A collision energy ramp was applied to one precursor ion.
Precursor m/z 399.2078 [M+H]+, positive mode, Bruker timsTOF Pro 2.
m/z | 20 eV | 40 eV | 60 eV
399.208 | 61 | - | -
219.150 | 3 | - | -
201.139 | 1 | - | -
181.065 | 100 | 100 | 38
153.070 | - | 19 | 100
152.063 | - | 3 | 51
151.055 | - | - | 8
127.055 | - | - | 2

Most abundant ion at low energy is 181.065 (C13H9O+); at high energy it is 153.070 (C12H9+).
Peak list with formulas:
181.065 C13H9O+, 153.070 C12H9+, 152.063 C12H8+
Identify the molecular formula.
C26H26N2O2
Q: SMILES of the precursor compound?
C(=O)(c1ccccc1-c1ccccc1)N1CCC(C(=O)NCc2ccccc2)CC1
